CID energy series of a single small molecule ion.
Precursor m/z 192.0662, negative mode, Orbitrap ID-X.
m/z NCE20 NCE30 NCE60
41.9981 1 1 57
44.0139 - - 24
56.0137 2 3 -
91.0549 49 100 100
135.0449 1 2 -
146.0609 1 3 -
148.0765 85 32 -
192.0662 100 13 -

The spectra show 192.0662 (C10H10NO3-) as the strongest signal at low energy, with 91.0549 (C7H7-) taking its place at high energy.
Adduct: [M-H]-
Fragments: 148.0765 C9H10NO-; 91.0549 C7H7-; 44.0139 CH2NO-; 41.9981 CNO-
Formula: C10H11NO3
Class: Benzoic acids and derivatives
Smiles: Cc1ccccc1C(=O)NCC(=O)O
Name: 2-Methylhippuric acid
